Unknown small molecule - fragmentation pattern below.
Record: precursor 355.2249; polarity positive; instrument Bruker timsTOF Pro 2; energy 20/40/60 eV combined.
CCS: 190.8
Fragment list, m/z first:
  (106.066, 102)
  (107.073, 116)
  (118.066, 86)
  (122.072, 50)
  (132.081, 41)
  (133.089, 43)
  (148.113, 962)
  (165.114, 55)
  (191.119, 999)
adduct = [M+H]+
formula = C19H26N6O
smiles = Cc1cccnc1C(NC(=O)N1CCN(c2ncccn2)CC1)C(C)C
name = N-[2-methyl-1-(3-methylpyridin-2-yl)propyl]-4-(pyrimidin-2-yl)piperazine-1-carboxamide
